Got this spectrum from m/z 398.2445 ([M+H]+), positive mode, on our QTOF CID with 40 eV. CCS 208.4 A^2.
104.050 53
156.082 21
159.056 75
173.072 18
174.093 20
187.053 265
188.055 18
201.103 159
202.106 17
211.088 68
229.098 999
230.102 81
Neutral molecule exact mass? 397.2365
What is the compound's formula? C23H31N3O3
Product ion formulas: 229.098 C13H13N2O2+, 211.088 C13H11N2O+, 201.103 C12H13N2O+, 159.056 C9H7N2O+, 104.050 C7H6N+
Can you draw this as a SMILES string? CCCOc1cn(-c2ccccc2)nc1C(=O)NC1CCC2(CCOCC2)CC1
